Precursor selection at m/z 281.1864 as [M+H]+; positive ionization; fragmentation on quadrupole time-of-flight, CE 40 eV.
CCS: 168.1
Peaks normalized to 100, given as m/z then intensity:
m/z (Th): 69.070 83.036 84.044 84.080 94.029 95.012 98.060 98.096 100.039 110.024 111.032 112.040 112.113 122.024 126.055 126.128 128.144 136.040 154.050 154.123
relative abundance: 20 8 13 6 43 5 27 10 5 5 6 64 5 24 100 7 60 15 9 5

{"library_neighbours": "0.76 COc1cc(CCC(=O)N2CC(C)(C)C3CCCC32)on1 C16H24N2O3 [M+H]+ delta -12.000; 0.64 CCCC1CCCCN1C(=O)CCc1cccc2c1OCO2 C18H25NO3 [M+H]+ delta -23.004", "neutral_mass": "280.1787", "candidate_formulas": "C15H24N2O3 (+1.5 ppm), C12H25FN2O4 (-2.5 ppm), C10H25ClN6O (+4.6 ppm), C15H27ClF2 (+7.8 ppm); 12 CHNOPSFCl formulas within 10 ppm", "formula": "C15H24N2O3", "precursor_ion": "C15H25N2O3+", "groups": "amide; methoxy", "name": "1-(4-ethylazepan-1-yl)-3-(3-methoxy-1,2-oxazol-5-yl)propan-1-one", "smiles": "CCC1CCCN(C(=O)CCc2cc(OC)no2)CC1"}
